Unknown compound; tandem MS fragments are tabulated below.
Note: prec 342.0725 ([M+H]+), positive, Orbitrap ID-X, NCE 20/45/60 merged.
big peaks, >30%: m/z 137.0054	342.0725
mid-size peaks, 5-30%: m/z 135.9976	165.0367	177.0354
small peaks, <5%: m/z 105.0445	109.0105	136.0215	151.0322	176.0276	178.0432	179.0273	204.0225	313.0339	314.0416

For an [M+H]+ ion, the uncharged species has mass 342.0725 - 1.0073 = 341.0652 Da.
Searched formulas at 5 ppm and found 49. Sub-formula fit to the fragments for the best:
C16H17ClFNO2S -0.1 ppm, 99%
C17H15N3OS2 -1.3 ppm, 100%
C11H14F3N3O4S -1.4 ppm, 95%
C12H18F2NO4PS -2.9 ppm, 95%
C13H18ClF2NO3S -3.4 ppm, 99%
On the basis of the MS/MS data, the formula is C17H15N3OS2 (-1.3 ppm; 12 rings and double bonds).
Interpreting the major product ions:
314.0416 C15H12N3OS2+, loss of ethylene (C2H4)
177.0354 C8H7N3S+, loss of C9H9OS
165.0367 C9H9OS+, loss of C8H7N3S
137.0054 C7H5OS+, loss of C10H11N3S
135.9976 C7H4OS+, loss of C10H12N3S
Everything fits s1cc(-c2cccnc2)nc1NC(=O)c1ccc(SCC)cc1, a C17H15N3OS2 molecule.
